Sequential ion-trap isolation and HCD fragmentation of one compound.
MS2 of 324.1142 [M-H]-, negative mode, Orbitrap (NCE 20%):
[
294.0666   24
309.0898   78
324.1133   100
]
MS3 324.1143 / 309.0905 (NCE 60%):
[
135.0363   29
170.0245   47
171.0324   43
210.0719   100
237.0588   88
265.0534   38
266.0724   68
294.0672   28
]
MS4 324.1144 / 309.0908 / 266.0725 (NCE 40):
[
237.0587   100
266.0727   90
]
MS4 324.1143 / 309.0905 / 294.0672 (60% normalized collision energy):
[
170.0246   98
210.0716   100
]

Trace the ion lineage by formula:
C18H15FN3O2-, minus CH3 gives C17H12FN3O2-, minus C2H3O gives C15H9FN3O-
C18H15FN3O2-, minus CH3 gives C17H12FN3O2-, minus CH3 gives C16H9FN3O2-
Q: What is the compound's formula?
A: C18H16FN3O2
Q: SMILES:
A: COc1cc2c(cc1OC)-c1[nH]nc(Nc3cccc(F)c3)c1C2
